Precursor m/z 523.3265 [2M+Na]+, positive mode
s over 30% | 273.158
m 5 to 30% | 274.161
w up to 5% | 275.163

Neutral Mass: 250.1681
Formula: C14H22N2O2
Fragments: 273.158 C14H22N2NaO2+
Instrument: Bruker timsTOF Pro 2
Collision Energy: stepped 20/40/60 eV
Ccs: 236.0
